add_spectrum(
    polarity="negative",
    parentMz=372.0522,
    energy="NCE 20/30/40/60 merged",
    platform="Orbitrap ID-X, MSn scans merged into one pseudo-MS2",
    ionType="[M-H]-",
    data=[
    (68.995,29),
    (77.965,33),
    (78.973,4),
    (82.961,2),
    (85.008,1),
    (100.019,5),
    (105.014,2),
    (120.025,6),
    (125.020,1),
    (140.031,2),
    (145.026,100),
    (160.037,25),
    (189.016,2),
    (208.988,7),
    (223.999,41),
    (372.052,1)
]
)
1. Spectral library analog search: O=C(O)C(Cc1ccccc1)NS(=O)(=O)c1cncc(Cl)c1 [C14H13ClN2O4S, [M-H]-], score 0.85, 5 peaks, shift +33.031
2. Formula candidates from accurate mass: C16H14F3NO4S (-0.2 ppm), C10H16FN3O9S (+0.9 ppm), C11H9F2N7O6 (+3.3 ppm); 72 CHNOPSFCl formulas within 5 ppm
3. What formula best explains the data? C16H14F3NO4S
4. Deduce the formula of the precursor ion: C16H13F3NO4S-
5. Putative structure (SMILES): O=C(O)C(Cc1ccccc1)NS(=O)(=O)c1ccccc1C(F)(F)F
